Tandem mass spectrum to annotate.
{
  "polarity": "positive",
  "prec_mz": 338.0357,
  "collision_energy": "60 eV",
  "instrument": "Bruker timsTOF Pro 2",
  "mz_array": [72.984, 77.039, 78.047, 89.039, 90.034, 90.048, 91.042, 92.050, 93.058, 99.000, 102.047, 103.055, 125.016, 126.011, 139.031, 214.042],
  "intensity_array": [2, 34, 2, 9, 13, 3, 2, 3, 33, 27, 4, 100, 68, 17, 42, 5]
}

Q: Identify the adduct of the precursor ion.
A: [M+H]+
Q: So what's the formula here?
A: C16H13Cl2NO3
Q: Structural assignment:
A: O=C(CCc1cccc(Cl)c1)Nc1ccc(Cl)c(C(=O)O)c1
